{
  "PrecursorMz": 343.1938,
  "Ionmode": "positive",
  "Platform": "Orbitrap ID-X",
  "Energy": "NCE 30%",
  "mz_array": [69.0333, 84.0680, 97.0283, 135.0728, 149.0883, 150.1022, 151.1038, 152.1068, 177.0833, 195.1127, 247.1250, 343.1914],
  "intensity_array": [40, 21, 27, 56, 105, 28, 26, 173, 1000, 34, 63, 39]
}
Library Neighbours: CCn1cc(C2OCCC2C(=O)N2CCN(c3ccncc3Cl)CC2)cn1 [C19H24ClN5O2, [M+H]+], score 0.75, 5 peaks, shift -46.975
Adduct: [M+H]+
Candidate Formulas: C16H24F2N4O2 (-0.6 ppm), C11H30N6O2S2 (-1.9 ppm), C19H26N4S (-3.8 ppm); 22 CHNOPSFCl formulas within 5 ppm
Formula: C16H24F2N4O2
Smiles: N1(CC(F)F)CCN(C(=O)C2CCOC2c2ccnn2CC)CC1
